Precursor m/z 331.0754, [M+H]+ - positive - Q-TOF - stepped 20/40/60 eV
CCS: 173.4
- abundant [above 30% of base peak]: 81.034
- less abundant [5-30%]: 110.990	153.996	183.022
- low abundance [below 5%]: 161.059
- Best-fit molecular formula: C16H14N2O4S
- Fragment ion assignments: 153.996 C6H4NO2S+; 110.990 C5H3OS+; 81.034 C5H5O+
- Substructures: amide, furan, thiophene
- Structure, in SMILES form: NC(=O)c1ccc(C(=O)N(Cc2ccco2)Cc2ccco2)s1
